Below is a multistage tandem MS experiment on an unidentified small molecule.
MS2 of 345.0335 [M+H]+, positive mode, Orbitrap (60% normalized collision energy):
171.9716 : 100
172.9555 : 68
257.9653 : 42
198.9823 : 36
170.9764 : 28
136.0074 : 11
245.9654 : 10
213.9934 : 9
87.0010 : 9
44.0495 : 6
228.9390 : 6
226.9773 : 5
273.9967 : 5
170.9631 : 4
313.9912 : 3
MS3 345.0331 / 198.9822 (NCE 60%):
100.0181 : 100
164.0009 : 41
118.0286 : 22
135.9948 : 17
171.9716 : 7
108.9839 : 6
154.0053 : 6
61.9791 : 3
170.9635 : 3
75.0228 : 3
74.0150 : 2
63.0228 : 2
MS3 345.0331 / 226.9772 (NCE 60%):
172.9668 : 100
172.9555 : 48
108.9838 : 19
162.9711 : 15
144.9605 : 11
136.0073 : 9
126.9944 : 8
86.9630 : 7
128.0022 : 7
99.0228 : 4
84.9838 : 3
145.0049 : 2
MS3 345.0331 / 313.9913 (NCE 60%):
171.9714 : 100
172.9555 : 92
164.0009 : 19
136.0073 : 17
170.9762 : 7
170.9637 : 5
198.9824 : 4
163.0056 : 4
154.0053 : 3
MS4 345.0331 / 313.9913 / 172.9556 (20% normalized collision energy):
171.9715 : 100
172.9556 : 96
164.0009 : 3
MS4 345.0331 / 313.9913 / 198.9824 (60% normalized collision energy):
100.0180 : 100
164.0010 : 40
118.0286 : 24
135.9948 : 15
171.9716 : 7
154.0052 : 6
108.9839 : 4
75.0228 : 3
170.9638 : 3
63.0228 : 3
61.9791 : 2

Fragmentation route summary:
C13H15Cl2N4OS+, minus CH5N gives C12H10Cl2N3OS+
1. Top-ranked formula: C13H14Cl2N4OS
2. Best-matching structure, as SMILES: CCn1c(SCC(=O)NC)nnc1-c1ccc(Cl)cc1Cl
3. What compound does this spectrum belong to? 2-{[5-(2,4-dichlorophenyl)-4-ethyl-4H-1,2,4-triazol-3-yl]sulfanyl}-N-methylacetamide
